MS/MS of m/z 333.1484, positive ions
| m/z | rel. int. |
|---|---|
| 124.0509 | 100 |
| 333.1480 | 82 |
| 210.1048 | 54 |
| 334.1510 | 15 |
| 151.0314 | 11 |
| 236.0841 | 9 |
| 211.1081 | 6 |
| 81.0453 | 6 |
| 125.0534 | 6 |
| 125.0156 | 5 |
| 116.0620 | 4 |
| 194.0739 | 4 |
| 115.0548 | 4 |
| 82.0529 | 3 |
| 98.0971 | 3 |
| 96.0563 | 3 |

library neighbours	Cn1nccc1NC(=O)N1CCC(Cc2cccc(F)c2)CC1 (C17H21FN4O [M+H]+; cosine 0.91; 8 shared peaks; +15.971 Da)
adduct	[M+H]+
formula	C17H21ClN4O
diagnostic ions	125.0156 = chlorobenzyl
groups	urea, benzene ring, piperidine, pyrazole, aryl chloride
smiles	C1CN(C(=O)Nc2cnn(C)c2)CCC1(C)c1ccc(Cl)cc1
instrument	Bruker timsTOF Pro 2
collision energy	20/40/60 eV combined
ccs	182.0
